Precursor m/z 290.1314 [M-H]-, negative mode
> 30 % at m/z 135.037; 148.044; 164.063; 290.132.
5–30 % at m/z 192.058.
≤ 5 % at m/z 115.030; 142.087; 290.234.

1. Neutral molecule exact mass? 291.1383
2. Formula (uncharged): C15H18FN3O2
3. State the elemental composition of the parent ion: C15H17FN3O2-
4. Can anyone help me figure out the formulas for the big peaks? 192.058 C9H7FN3O-, 164.063 C8H7FN3-, 148.044 C8H5FN2-, 135.037 C7H4FN2-, 115.030 C7H3N2-
5. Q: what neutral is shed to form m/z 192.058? C6H10O
6. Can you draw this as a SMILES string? CC(O)(C(=O)NCc1nc2cc(F)ccc2[nH]1)C1CCC1
7. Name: 2-cyclobutyl-N-[(5-fluoro-1H-1,3-benzodiazol-2-yl)methyl]-2-hydroxypropanamide
8. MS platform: Bruker timsTOF Pro 2
9. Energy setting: stepped 20/40/60 eV
10. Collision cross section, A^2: 170.4
